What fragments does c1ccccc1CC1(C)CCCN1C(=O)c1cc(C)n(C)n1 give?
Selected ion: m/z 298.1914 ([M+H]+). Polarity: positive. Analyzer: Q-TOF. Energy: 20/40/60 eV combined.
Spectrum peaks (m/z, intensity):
m/z	rel_int (%)	label
91.0546	8	C7H7+
117.0704	3	C9H9+
123.0559	100	C6H7N2O+
140.0824	7	C6H10N3O+
152.0825	5	C7H10N3O+
298.1920	49	C18H24N3O+
CCS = 169.7
